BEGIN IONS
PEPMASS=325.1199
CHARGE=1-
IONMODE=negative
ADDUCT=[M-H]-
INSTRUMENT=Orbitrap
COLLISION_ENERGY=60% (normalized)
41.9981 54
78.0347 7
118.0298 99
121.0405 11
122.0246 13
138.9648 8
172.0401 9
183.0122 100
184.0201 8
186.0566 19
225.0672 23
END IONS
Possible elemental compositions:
C18H18N2O4 (+1.6 ppm), C16H20F2N2OS (+2.3 ppm), C16H23O5P (-3.5 ppm); 24 CHNOPSFCl formulas within 5 ppm
Molecular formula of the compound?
C18H18N2O4
Determine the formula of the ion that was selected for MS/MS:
C18H17N2O4-
Loss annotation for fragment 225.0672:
C5H8O2
Identify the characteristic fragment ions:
41.9981 = cyanate
Identify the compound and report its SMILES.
COc1ccc(C(NC(=O)c2cc(C(=O)O)ccn2)C2CC2)cc1
